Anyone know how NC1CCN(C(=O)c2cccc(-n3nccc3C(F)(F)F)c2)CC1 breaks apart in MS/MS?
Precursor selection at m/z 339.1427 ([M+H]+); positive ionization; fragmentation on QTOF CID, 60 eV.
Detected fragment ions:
89.040 36
116.051 237
133.046 31
134.041 52
141.046 52
142.053 222
144.025 53
164.032 152
165.030 35
171.036 60
172.035 31
184.038 263
185.037 36
191.042 999
211.049 442 C10H6F3N2+
239.044 91 C11H6F3N2O+
Collision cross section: 176.1
